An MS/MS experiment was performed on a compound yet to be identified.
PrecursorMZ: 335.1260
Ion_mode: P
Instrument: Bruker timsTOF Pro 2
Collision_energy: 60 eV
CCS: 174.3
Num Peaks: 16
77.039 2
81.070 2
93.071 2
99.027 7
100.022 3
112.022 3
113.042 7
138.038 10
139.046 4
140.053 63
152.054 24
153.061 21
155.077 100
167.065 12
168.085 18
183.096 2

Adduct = [M+H]+
Formula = C14H23FN2O2S2
Smiles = CC(C)(C)c1csc(CCNS(=O)(=O)CC2(F)CCC2)n1
